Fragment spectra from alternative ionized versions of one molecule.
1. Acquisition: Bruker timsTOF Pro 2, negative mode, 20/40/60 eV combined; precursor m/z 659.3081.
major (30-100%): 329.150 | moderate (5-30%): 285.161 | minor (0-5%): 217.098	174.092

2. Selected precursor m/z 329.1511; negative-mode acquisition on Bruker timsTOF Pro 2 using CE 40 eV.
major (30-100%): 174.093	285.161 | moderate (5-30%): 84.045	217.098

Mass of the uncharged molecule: 330.1577 from 659.3081 as [2M-H]-, 330.1584 from 329.1511 as [M-H]-.
formula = C18H22N2O4
fragments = from the [2M-H]- precursor, 329.150 C18H21N2O4-, 285.161 C17H21N2O2-, 217.098 C12H13N2O2-, 174.092 C11H12NO-
smiles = CC1(C(=O)O)CCN(C(=O)c2ccc(CN3CCCC3=O)cc2)C1
